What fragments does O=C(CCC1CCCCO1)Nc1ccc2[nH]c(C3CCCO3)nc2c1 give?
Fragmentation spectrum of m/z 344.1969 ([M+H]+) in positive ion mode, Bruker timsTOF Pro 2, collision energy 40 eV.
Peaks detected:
204.1135,100
186.1028,34
344.1972,20
95.0860,19
97.0653,18
123.0809,18
81.0705,17
326.1865,16
141.0915,15
174.1029,12
202.0980,11
85.0290,10
134.0716,7
184.0875,7
173.0953,7
147.0793,5
